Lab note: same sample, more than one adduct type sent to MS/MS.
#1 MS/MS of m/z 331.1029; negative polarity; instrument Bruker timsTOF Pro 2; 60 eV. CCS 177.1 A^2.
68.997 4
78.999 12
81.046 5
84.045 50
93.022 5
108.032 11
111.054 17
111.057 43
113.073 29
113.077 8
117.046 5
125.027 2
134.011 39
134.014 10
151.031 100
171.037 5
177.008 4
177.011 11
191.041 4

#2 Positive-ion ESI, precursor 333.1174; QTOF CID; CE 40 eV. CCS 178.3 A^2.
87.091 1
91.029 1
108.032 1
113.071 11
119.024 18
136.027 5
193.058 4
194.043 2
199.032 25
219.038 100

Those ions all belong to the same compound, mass 332.1102 from 331.1029 as [M-H]-, 332.1101 from 333.1174 as [M+H]+.
Q: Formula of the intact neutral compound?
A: C13H15F3N4O3
Q: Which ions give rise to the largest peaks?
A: from the [M+H]+ precursor, 219.038 C8H6F3N2O2+; 199.032 C8H5F2N2O2+; 136.027 C6H4N2O2+; 119.024 C6H3N2O+; 113.071 C5H9N2O+
Q: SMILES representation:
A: C(F)(F)(F)COc1cc(NC(=O)N2CCNC(=O)C2C)ccn1
